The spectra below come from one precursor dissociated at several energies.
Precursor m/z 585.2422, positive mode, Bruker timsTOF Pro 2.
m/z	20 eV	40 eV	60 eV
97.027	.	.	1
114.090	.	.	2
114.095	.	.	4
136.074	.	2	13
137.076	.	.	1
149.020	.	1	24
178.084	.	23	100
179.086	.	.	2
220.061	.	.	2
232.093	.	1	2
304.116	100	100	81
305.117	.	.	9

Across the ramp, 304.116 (C14H19NNaO5+) is the base peak at the low end and 178.084 (C8H13NNaO2+) at the high end.
- What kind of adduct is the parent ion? [2M+Na]+
- Label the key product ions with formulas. 304.116 C14H19NNaO5+, 178.084 C8H13NNaO2+, 136.074 C6H11NNaO+
- Which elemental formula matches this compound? C14H19NO5
- Structure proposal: Cc1ccc(C(=O)N(CCC(=O)O)CC2CCCO2)o1
- Structure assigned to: 3-[1-(5-methylfuran-2-yl)-N-[(oxolan-2-yl)methyl]formamido]propanoic acid
